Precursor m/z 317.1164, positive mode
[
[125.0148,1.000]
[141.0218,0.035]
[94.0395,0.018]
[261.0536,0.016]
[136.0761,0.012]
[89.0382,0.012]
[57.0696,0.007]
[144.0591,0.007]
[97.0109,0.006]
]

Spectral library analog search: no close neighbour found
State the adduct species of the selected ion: [M+H]+
Possible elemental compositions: C16H17ClN4O (+0.1 ppm), C13H17F5O3 (-2.1 ppm), C21H16O3 (-2.6 ppm); 29 CHNOPSFCl formulas within 5 ppm
Predicted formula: C16H17ClN4O
Which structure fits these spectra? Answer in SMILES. CC(C)(C)n1ncc2c(=O)n(Cc3ccccc3Cl)cnc21
Instrument: Orbitrap ID-X
Collision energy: 60% (normalized)
